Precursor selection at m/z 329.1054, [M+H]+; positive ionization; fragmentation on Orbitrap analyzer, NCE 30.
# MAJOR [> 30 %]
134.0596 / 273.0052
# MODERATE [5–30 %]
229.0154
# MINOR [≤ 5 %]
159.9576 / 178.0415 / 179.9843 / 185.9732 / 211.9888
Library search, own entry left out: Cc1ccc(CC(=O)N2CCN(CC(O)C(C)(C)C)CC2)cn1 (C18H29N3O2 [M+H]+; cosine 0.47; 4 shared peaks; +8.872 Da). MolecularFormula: C18H17ClN2O2. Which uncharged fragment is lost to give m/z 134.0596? C10H10ClNO.
